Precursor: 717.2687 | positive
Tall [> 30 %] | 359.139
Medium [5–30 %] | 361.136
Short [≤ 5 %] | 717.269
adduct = [2M+H]+
formula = C17H19ClN6O
instrument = Bruker timsTOF Pro 2
collision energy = 20 eV
ccs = 245.9
